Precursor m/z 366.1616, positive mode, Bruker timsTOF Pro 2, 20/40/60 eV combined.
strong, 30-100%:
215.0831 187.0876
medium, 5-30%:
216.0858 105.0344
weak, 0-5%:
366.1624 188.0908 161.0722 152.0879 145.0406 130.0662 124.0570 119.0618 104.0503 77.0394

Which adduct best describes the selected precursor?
[M+H]+
Formula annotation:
C21H20FN3O2
Best-matching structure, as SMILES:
O=C(CCCc1nnc(-c2ccccc2)o1)N1CCCc2cccc(F)c21
